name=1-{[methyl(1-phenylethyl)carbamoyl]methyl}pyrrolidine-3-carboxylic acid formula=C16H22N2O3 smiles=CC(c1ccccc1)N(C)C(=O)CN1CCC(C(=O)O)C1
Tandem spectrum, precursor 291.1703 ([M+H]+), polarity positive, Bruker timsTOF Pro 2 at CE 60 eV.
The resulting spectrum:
above 30% of base peak: 105.0706 [C8H9+] 128.0714 [C6H10NO2+]. 5-30%: 77.0395 [C6H5+] 79.0550 [C6H7+] 82.0660 [C5H8N+] 103.0549 [C8H7+] 110.0606 [C6H8NO+]. below 5%: 70.0658 [C4H8N+] 80.0501 [C5H6N+] 83.0503 [C5H7O+].
